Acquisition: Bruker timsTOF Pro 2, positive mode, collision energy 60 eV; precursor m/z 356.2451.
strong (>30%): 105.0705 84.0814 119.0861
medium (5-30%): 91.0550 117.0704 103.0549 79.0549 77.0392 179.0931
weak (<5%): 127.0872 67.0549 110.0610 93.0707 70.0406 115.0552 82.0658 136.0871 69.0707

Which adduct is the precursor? [M+H]+. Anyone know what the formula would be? C20H29N5O. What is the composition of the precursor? C20H30N5O+. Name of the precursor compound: N-[2,2-dimethyl-1-(3-methylphenyl)propyl]-3-(1H-1,2,4-triazol-1-yl)piperidine-1-carboxamide. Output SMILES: Cc1cccc(C(NC(=O)N2CCCC(n3cncn3)C2)C(C)(C)C)c1.
